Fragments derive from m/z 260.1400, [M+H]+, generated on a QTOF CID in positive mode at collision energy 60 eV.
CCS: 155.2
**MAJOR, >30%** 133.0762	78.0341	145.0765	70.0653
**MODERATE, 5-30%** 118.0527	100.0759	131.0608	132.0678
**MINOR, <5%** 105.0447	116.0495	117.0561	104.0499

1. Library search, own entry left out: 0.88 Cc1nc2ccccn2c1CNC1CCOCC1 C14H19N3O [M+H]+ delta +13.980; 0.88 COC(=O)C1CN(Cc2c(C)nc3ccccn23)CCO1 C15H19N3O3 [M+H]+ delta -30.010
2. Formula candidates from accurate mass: C7H17N9S (-0.2 ppm), C14H17N3O2 (+2.5 ppm), C12H22NO3P (-3.9 ppm), C13H22ClNO2 (-4.6 ppm), C11H21ClF3N (+4.9 ppm); 12 CHNOPSFCl formulas within 10 ppm
3. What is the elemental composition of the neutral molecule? C14H17N3O2
4. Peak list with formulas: 145.0765 C9H9N2+; 133.0762 C8H9N2+; 118.0527 C7H6N2+; 78.0341 C5H4N+; 70.0653 C4H8N+
5. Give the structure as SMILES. Cc1nc2ccccn2c1CN1CCCC1C(=O)O
